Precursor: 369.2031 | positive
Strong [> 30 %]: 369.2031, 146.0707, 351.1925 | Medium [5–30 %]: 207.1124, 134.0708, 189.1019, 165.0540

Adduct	[M+H]+
Neutral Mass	368.1961
Formula	C19H24N6O2
Fragments	351.1925 C19H23N6O+, 207.1124 C11H15N2O2+, 189.1019 C11H13N2O+, 146.0707 C8H8N3+, 134.0708 C7H8N3+
Rdbe	11
Smiles	CCn1nc2c(c1C(=O)NCc1nnc3ccc(C)cn13)CC(C)OC2C
Instrument	Orbitrap ID-X
Collision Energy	20% (normalized)
